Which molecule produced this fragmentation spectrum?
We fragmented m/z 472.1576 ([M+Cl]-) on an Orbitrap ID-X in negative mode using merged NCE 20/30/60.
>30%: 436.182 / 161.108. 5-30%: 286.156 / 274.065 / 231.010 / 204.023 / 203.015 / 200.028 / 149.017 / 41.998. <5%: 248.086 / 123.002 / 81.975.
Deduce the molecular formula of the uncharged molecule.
C23H27N5O2S
Identify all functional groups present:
amide, aniline nitrogen, benzene ring, pyridine, pyrrolidine
Connectivity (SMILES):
c1c(C(=O)NC(CCC)C(=O)Nc2cccc(N3CCCC3)c2)cnc2snc(C)c12
State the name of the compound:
2-({3-methyl-[1,2]thiazolo[5,4-b]pyridin-5-yl}formamido)-N-[3-(pyrrolidin-1-yl)phenyl]pentanamide
